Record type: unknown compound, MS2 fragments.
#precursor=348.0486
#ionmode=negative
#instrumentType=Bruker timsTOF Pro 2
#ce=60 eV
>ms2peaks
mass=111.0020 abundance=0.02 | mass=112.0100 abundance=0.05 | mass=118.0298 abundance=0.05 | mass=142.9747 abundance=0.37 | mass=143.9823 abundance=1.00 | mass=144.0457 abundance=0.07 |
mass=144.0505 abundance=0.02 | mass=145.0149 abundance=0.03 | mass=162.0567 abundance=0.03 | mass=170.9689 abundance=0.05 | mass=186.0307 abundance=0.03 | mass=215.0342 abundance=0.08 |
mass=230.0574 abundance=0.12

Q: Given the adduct [M-H]-, what is the neutral mass? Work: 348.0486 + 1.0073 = 349.0559 Da.
Taking C15H15N3O3S2 from the 106 candidates at 10 ppm (+1.1 ppm error, RDBE 10).
Consistent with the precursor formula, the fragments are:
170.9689 C5H3N2OS2-, loss of C10H11NO2
162.0567 C9H8NO2-, loss of C6H6N2OS2
144.0457 C9H6NO-, loss of C6H8N2O2S2
143.9823 C4H4N2S2-, loss of C11H10NO3
142.9747 C4H3N2S2-, loss of C11H11NO3
118.0298 C7H4NO-, loss of C8H10N2O2S2
112.0100 C4H4N2S-, loss of C11H10NO3S
Product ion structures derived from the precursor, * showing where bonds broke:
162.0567 *c1cccc2c1OC(C)C(=O)N2
112.0100 *Nc1nc(C)c(*)s1
Candidate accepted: c1(NC(=O)c2cccc3c2OC(C)C(=O)N3)nc(C)c(SC)s1, C15H15N3O3S2.
